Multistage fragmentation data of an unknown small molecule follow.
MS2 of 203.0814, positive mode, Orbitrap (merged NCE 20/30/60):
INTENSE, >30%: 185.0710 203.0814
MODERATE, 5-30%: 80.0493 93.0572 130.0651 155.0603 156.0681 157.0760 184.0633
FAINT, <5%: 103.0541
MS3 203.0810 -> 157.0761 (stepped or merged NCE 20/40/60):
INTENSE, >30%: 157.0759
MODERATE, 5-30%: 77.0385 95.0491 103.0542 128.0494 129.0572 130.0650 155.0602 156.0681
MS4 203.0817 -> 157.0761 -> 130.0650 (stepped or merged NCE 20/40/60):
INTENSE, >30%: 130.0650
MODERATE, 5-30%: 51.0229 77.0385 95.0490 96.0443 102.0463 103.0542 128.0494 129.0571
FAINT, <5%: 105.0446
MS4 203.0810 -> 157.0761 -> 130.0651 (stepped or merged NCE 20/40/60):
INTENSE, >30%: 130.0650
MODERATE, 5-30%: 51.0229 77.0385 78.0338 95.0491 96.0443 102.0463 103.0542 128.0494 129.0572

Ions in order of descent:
C11H11N2O2+ -(CH2O2)-> C10H9N2+ -(CHN)-> C9H8N+
C11H11N2O2+ -(CH2O2)-> C10H9N2+ -(CHN)-> C9H8N+
adduct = [M+H]+
formula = C11H10N2O2
smiles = O=C(O)c1cccn1Cc1ccncc1
